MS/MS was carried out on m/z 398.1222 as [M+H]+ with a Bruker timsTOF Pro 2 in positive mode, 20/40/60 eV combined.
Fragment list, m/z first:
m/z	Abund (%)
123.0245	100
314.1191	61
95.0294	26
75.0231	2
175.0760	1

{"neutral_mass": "397.1148", "precursor_ion": "C22H21FNO3S+", "fragments": "314.1191 C18H17FNO3+; 123.0245 C7H4FO+; 95.0294 C6H4F+", "formula": "C22H20FNO3S", "rdbe": "13", "groups": "amide; methoxy; benzene ring; thiophene; aryl fluoride", "smiles": "C1(c2cccs2)c2cc(OC)c(OC)cc2CCN1C(=O)c1ccc(F)cc1", "name": "2-(4-fluorobenzoyl)-6,7-dimethoxy-1-(thiophen-2-yl)-1,2,3,4-tetrahydroisoquinoline"}
